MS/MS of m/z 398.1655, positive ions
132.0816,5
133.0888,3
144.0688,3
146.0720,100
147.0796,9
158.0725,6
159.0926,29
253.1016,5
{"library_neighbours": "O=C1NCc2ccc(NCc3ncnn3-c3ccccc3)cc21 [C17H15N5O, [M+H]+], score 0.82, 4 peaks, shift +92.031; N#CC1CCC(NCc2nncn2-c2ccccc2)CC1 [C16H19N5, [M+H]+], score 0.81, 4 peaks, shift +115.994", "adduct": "[M+H]+", "formula": "C20H23N5O2S", "smiles": "CCS(=O)(=O)N1CCc2c(cccc2NCc2ncnn2-c2ccccc2)C1", "instrument": "Bruker timsTOF Pro 2", "collision_energy": "40 eV", "ccs": "185.7"}
